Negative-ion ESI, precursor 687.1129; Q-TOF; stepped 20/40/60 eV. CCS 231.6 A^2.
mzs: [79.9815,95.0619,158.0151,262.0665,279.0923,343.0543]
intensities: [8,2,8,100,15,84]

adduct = [2M-H]-
formula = C12H16N4O4S2
fragments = 79.9815 H2NO2S-
groups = aniline nitrogen; sulfonamide; benzene ring; pyrazole
smiles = Cc1n[nH]c(C)c1S(=O)(=O)Nc1ccc(CS(N)(=O)=O)cc1
name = 3,5-dimethyl-N-[4-(sulfamoylmethyl)phenyl]-1H-pyrazole-4-sulfonamide
